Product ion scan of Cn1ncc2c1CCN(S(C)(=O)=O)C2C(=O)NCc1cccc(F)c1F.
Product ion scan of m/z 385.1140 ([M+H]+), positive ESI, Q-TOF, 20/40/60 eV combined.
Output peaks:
Abundant [> 30 %]: 385.115 [C16H19F2N4O3S+] 136.087 [C7H10N3+] 214.065 109.076 [C6H9N2+]. Less abundant [5–30 %]: 127.036 [C7H5F2+] 134.072 [C7H8N3+]. Low abundance [≤ 5 %]: 262.115 [C14H14F2N3+] 135.079 121.076 [C7H9N2+] 216.064 119.061 [C7H7N2+].
CCS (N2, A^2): 187.8
